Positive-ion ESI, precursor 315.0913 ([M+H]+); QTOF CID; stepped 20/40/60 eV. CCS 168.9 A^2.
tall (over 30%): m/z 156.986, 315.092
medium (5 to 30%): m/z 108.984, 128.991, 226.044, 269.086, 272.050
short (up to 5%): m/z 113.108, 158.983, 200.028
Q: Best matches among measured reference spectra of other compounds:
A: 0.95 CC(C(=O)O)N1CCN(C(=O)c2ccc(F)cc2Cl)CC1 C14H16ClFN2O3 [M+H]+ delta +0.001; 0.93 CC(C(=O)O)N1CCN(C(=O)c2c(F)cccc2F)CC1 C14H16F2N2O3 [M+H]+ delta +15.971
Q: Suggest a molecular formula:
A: C14H16ClFN2O3
Q: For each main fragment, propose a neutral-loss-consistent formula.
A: 272.050 C12H12ClFNO3+, 269.086 C13H15ClFN2O+, 226.044 C11H10ClFNO+, 156.986 C7H3ClFO+, 128.991 C6H3ClF+, 108.984 C6H2Cl+
Q: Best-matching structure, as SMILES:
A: CC(C(=O)O)N1CCN(C(=O)c2c(F)cccc2Cl)CC1
